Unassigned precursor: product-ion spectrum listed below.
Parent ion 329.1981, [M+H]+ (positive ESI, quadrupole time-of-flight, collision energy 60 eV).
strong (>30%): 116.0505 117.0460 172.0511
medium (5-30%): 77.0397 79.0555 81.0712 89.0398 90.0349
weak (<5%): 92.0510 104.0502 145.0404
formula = C18H24N4O2
smiles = CC(C)OC1CC(NC(=O)c2cnn(-c3ccccc3)n2)C1(C)C
